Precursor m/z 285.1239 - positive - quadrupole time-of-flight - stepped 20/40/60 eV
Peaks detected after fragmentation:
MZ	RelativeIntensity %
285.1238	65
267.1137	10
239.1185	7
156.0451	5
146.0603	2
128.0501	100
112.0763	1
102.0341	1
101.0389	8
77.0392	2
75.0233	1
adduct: [M+H]+
neutral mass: 284.1161
neutral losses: H2O (water) to 267.1137, CH2O2 (formic acid (or H2O + CO)) to 239.1185
formula: C16H16N2O3
groups: carboxylic acid, amide, benzene ring, pyridine, piperidine
smiles: O=C(O)C1CCN(C(=O)c2nccc3ccccc23)CC1
